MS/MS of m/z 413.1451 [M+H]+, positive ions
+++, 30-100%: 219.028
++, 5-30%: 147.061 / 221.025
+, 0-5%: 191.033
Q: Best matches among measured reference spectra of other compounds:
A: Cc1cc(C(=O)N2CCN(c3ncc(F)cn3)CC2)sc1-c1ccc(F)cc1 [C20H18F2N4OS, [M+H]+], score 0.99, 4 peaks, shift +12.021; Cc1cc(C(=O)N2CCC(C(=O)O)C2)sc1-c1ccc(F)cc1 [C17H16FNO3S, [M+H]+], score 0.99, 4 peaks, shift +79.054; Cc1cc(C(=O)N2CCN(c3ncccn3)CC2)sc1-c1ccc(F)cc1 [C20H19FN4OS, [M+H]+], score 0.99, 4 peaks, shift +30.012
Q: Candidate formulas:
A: C23H25ClN2OS (+0.5 ppm), C16H16F4N8O (-1.2 ppm), C21H21FN4O2S (+2.2 ppm), C25H23ClF2O (-6.6 ppm), C16H26ClFN2O7 (-8.3 ppm); 189 CHNOPSFCl formulas within 10 ppm
Q: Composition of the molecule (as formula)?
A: C21H21FN4O2S
Q: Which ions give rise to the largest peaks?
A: 219.028 C12H8FOS+
Q: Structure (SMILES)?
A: COc1ccnc(N2CCN(C(=O)c3cc(C)c(-c4ccc(F)cc4)s3)CC2)n1
Q: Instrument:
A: Bruker timsTOF Pro 2
Q: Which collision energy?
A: 40 eV
Q: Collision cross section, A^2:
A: 194.9
